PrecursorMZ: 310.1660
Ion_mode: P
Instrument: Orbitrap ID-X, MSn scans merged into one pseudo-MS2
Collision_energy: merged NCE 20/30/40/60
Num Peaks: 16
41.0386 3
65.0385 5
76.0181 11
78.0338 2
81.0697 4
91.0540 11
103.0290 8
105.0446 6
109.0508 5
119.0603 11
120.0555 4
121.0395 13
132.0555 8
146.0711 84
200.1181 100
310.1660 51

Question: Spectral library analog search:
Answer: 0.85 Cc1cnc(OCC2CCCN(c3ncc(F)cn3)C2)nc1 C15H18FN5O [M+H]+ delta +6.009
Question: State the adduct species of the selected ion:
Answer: [M+H]+
Question: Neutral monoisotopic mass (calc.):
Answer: 309.1590
Question: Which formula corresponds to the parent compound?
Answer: C17H19N5O
Question: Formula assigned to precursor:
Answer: C17H20N5O+
Question: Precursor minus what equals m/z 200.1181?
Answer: C5H6N2O
Question: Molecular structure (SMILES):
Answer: c1(C)cnc(OCC2CCCN(c3ccc(C#N)cn3)C2)nc1
